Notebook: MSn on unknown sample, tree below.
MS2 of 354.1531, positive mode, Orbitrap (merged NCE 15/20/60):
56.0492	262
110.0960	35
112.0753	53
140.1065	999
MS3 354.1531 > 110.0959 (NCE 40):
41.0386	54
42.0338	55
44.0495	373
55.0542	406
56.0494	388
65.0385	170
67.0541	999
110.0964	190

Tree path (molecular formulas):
C16H19F3N5O+ -(C9H7F3N4O)-> C7H12N+
ADDUCT: [M+H]+
FORMULA: C16H18F3N5O
SMILES: FC(F)(F)c1ccc(-n2nnnc2CN2CCOC3(CCC3)C2)cc1
